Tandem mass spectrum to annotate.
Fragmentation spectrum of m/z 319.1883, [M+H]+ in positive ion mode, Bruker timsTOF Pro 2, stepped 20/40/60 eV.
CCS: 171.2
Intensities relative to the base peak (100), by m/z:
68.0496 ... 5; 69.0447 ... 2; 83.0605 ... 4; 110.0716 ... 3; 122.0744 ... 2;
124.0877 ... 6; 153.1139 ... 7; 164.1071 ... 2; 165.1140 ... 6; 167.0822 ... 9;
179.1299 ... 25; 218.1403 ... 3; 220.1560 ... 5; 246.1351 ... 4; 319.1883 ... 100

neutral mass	318.1804
precursor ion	C15H23N6O2+
fragments	179.1299 C9H15N4+, 167.0822 C8H11N2O2+, 153.1139 C7H13N4+
formula	C15H22N6O2
rdbe	8
groups	imide, urea, piperazine
smiles	CCc1nnc(N2CCN3C(=O)N(CC)C(=O)C3C2)nc1CC
